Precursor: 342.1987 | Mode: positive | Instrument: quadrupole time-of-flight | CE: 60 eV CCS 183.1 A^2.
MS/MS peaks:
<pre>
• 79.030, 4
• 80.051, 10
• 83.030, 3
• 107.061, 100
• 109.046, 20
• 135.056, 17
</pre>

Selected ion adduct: [M+H]+
Neutral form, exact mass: 341.1903
Precursor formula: C20H25FN3O+
Peak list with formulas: 135.056 C7H7N2O+; 109.046 C7H6F+
m/z 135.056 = C7H7N2O+
Assign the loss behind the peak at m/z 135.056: C13H18FN
Can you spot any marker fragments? 109.046 = fluorobenzyl
Formula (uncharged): C20H24FN3O
Unsaturation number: 10
Functional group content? amide; benzene ring; pyrimidine; aryl fluoride
Candidate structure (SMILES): c1(F)ccccc1CN(C(=O)CCc1ccncn1)C1CCCCC1
